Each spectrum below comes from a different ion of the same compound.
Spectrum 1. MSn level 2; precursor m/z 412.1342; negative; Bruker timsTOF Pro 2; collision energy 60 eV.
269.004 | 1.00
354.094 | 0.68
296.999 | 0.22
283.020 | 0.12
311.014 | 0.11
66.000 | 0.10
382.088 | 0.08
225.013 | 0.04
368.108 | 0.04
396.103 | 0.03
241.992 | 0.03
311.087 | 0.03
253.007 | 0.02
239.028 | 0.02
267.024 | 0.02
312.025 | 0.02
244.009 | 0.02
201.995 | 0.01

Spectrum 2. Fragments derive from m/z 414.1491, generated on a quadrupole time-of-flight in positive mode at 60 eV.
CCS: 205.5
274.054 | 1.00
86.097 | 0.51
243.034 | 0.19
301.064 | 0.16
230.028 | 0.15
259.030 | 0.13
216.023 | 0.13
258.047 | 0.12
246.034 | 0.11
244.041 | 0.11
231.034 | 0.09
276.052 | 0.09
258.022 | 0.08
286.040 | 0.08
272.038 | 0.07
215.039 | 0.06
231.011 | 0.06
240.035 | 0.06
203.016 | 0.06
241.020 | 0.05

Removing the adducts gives 413.1415 from 412.1342 as [M-H]-, 413.1418 from 414.1491 as [M+H]+.
Q: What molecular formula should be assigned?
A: C21H23N3O4S
Q: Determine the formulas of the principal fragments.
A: from the [M+H]+ precursor, 301.064 C15H13N2O3S+; 272.038 C14H10NO3S+; 258.022 C13H8NO3S+; 216.023 C10H6N3OS+; 86.097 C5H12N+
Q: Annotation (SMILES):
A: COc1ccc(-c2csc3nc(CC(=O)N4CCCCC4)[nH]c(=O)c23)cc1OC
Q: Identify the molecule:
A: 5-(3,4-dimethoxyphenyl)-2-[2-oxo-2-(piperidin-1-yl)ethyl]-3H,4H-thieno[2,3-d]pyrimidin-4-one
